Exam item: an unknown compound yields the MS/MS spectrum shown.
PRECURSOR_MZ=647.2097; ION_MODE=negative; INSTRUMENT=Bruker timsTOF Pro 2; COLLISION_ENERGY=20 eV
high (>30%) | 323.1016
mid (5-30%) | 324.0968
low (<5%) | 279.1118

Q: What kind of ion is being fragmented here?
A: [2M-H]-
Q: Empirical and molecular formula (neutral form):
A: C16H15F3N2O2
Q: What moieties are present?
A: carboxylic acid, benzene ring, pyridine, pyrrolidine, trifluoromethyl
Q: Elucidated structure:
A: CC1(C(=O)O)CCN(c2ccnc3cc(C(F)(F)F)ccc23)C1
